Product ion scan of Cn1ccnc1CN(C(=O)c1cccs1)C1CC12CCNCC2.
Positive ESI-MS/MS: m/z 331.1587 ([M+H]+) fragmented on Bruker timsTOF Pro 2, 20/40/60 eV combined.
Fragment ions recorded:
Product m/z;Rel. Int.
82.9951;3
95.0611;100
110.0973;3
110.9907;59
122.0974;3
222.0701;5
249.1059;15
331.1591;77
Collision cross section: 176.2
